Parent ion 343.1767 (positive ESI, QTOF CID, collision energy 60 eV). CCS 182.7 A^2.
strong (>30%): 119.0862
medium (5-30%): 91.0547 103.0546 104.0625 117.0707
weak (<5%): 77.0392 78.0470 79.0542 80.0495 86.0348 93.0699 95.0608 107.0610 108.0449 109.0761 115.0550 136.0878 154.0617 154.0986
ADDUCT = [M+H]+
FORMULA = C18H22N4O3
GROUPS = amide, aniline nitrogen, benzene ring, pyrrolidine
SMILES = Cc1ccc(C)c(CC(=O)N2CC3COCC3(c3nnc(N)o3)C2)c1
